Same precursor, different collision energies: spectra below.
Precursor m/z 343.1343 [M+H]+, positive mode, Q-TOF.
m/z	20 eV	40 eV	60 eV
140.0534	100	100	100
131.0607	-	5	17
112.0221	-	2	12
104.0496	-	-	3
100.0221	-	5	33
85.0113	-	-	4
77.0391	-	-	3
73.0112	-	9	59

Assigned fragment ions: 140.0534 C7H10NS+, 100.0221 C4H6NS+
Based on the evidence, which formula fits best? C16H18N6OS
Top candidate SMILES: Cc1cnc(C(C)(C)NC(=O)Cc2ccc(-n3cnnn3)cc2)s1
